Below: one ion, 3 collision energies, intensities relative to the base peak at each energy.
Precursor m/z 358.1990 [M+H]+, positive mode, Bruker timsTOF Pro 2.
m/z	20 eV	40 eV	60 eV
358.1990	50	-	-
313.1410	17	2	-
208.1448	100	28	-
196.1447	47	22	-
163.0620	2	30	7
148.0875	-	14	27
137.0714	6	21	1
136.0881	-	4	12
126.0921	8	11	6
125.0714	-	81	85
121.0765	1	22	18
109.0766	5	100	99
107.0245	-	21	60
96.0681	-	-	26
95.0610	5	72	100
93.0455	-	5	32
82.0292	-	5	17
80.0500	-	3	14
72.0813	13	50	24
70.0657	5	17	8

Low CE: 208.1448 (C11H18N3O+) most intense. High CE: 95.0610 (C5H7N2+) most intense.
{"fragments": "313.1410 C15H17N6O2+, 208.1448 C11H18N3O+, 196.1447 C10H18N3O+, 163.0620 C7H7N4O+, 148.0875 C8H10N3+, 137.0714 C7H9N2O+, 136.0881 C7H10N3+, 126.0921 C7H12NO+", "formula": "C17H23N7O2", "smiles": "CCN1CCOC(CNc2ncnc3onc(C)c23)C1c1cnn(C)c1"}
